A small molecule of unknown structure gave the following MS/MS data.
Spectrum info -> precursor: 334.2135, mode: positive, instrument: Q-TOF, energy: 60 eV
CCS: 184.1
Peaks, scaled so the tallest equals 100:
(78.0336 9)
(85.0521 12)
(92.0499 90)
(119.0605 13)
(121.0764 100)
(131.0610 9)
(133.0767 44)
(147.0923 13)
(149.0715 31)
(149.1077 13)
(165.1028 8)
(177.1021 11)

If [M+H]+ is correct, the neutral compound is 334.2135 - 1.0073 = 333.2062 Da.
Got 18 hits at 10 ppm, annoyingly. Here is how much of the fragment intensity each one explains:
C18H27N3O3 +2.9 ppm, 97%
C16H24FN7 -4.5 ppm, 85%
C12H28N7O2P +6.0 ppm, 69%
C11H24FN9O2 +7.6 ppm, 69%
best_formula=C18H27N3O3 ppm_error=+2.9 rdbe=7
Top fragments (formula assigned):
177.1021 C10H13N2O+, loss of C8H15NO2
149.1077 C9H13N2+, loss of C9H15NO3
149.0715 C8H9N2O+, loss of C10H19NO2
147.0923 C9H11N2+, loss of C9H17NO3
133.0767 C8H9N2+, loss of C10H19NO3
121.0764 C7H9N2+, loss of C11H19NO3
119.0605 C7H7N2+, loss of C11H21NO3
92.0499 C6H6N+, loss of C12H22N2O3
85.0521 C4H7NO+, loss of C14H21N2O2
Rough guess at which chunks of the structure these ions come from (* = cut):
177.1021 *Cc1cccnc1N1CCOCC1
92.0499 *Cc1cccnc1*
85.0521 *N1CCOCC1
Spectrum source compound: CCC1OCCCC1C(=O)NCc1cccnc1N1CCOCC1, C18H27N3O3.
